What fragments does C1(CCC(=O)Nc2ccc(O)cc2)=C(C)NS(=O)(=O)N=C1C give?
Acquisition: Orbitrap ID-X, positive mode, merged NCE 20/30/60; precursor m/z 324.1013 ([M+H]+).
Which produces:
109.0758[100.0];173.0378[91.5];110.0598[48.1];265.0643[40.1];192.0655[26.4];215.0486[25.4];82.0648[24.6];324.1017[15.3];108.0441[15.3];68.0491[12.6];244.1446[11.7];306.0910[11.7];151.0865[10.8];134.0598[7.8];130.0319[5.7];111.0438[4.5]
